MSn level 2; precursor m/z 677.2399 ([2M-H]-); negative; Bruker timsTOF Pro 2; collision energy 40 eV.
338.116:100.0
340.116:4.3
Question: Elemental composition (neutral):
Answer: C17H22ClNO4
Question: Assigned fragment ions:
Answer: 338.116 C17H21ClNO4-
